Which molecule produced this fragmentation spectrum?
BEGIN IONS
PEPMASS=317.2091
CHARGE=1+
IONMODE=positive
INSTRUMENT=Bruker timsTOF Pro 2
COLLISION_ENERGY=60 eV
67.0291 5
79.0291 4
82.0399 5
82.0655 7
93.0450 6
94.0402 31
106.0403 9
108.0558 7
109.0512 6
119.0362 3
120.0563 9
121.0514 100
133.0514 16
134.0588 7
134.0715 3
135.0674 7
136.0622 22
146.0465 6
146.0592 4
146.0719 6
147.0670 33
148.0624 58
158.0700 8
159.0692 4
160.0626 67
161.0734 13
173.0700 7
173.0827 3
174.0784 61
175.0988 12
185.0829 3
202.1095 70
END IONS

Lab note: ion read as [M+H]+, so M = 317.2091 - 1.0073 = 316.2018 Da.
Of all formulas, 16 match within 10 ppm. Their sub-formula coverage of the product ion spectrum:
C13H25FN6O2 -1.5 ppm, 14%
C16H24N6O +2.1 ppm, 97%
C14H29N4O2P -3.1 ppm, 47%
C15H29ClN4O -3.7 ppm, 27%
C15H28N2O5 +6.3 ppm, 61%
Fragment-based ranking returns C16H24N6O; error = +2.1 ppm, RDBE = 8.
Fragment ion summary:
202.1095 C10H12N5+, loss of C6H13NO
174.0784 C8H8N5+, loss of C8H17NO
160.0626 C7H6N5+, loss of C9H19NO
148.0624 C6H6N5+, loss of C10H19NO
147.0670 C7H7N4+, loss of C9H18N2O
136.0622 C5H6N5+, loss of C11H19NO
133.0514 C6H5N4+, loss of C10H20N2O
121.0514 C5H5N4+, loss of C11H20N2O
82.0655 C5H8N+, loss of C11H17N5O
The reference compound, n1ncn2ccnc(N3CCCC3CN3CC(C)OC(C)C3)c12, has the formula C16H24N6O.
